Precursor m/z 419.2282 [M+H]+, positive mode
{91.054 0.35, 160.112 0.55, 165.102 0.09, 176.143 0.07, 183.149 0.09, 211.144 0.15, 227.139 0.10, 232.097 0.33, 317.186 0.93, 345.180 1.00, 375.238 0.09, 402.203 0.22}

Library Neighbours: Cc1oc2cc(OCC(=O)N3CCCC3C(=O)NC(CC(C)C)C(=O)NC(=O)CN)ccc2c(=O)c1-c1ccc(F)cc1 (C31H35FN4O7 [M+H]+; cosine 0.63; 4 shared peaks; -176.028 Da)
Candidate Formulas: C15H31N8O4P (+0.8 ppm), C17H35FO10 (-1.2 ppm), C21H30N4O5 (-1.7 ppm); 50 CHNOPSFCl formulas within 5 ppm
Formula: C21H30N4O5
Fragments: 402.203 C21H28N3O5+, 345.180 C19H25N2O4+, 317.186 C18H25N2O3+, 232.097 C13H14NO3+, 227.139 C11H19N2O3+, 211.144 C11H19N2O2+, 160.112 C11H14N+, 91.054 C7H7+
Groups: amide, carbamate, benzene ring, pyrrolidine
Name: Z-Pro-leu-gly-NH2
Smiles: O=C(NC(CC(C)C)C(=O)NCC(N)=O)C1CCCN1C(=O)OCc1ccccc1
Instrument: Orbitrap ID-X
Collision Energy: NCE 15
